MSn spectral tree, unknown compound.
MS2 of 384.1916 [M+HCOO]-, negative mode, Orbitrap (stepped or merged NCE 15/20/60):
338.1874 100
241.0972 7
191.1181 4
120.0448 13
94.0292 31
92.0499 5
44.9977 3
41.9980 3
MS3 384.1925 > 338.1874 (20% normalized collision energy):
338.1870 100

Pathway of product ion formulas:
C21H26N3O4- -(CH2O2)-> C20H24N3O2-
1. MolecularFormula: C20H25N3O2
2. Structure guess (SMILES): c1c(C(=O)Nc2ccc(CC)cc2)ccc(=O)n1CCN1CCCC1
3. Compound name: N-(4-ETHYLPHENYL)-6-OXO-1-[2-(PYRROLIDIN-1-YL)ETHYL]-1,6-DIHYDROPYRIDINE-3-CARBOXAMIDE
